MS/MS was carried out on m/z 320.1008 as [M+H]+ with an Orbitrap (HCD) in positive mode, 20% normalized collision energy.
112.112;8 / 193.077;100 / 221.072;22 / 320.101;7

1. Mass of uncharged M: 319.0944
2. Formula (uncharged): C13H13F4N3O2
3. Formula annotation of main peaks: 221.072 C11H10FN2O2+; 193.077 C10H10FN2O+
4. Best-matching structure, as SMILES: O=C(CN1CCN(c2ccc(F)cc2)C1=O)NCC(F)(F)F
